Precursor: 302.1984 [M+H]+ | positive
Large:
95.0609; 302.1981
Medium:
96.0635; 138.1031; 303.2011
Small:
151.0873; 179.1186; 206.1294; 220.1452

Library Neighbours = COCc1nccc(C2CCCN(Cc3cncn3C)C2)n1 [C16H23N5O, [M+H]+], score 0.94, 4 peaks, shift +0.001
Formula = C16H23N5O
Fragments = 151.0873 C8H11N2O+, 138.1031 C7H12N3+, 95.0609 C5H7N2+
Smiles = COCc1nccc(C2CCCN(Cc3ccnn3C)C2)n1
Instrument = Bruker timsTOF Pro 2
Collision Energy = 20/40/60 eV combined
Ccs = 167.1
